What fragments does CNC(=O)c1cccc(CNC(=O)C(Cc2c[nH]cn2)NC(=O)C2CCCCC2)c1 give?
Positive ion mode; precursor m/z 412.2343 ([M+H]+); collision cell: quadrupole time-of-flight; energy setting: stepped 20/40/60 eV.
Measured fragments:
- Tall [over 30%]: 110.0718 / 248.1401 / 412.2350
- Medium [5 to 30%]: 83.0612 / 83.0864 / 93.0452 / 220.1451 / 302.1618
- Short [up to 5%]: 95.0608
Collision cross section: 199.8
